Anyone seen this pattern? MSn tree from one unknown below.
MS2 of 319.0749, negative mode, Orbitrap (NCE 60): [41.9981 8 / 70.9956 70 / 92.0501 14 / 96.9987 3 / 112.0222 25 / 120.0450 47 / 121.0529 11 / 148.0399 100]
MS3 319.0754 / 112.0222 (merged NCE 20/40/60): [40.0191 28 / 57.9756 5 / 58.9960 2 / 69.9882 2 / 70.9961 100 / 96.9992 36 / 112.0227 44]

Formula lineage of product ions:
C15H15N2O4S-, minus C10H9NO4 gives C5H6NS-
1. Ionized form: [M-H]-
2. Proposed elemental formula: C15H16N2O4S
3. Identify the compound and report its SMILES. Cc1nc(C)c(C(=O)Nc2ccc(OCC(=O)O)cc2C)s1
